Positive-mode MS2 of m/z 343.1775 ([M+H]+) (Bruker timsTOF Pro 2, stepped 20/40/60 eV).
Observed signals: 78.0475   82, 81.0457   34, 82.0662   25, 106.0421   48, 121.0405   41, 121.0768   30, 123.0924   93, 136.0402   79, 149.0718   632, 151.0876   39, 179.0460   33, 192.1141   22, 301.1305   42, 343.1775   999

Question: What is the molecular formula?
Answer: C18H22N4O3
Question: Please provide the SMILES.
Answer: CC(C)N(Cc1ccc([N+](=O)[O-])cc1)C(=O)c1cnn2c1CCCC2
